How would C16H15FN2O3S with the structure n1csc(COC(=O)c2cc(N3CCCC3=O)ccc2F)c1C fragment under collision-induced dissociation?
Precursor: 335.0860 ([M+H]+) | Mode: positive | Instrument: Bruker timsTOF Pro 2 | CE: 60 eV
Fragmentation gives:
85.0113: 59
112.0223: 100
114.0175: 5
122.0412: 7 C7H5FN+
150.0360: 16 C8H5FNO+
178.0668: 16 C10H9FNO+
206.0617: 10 C11H9FNO2+
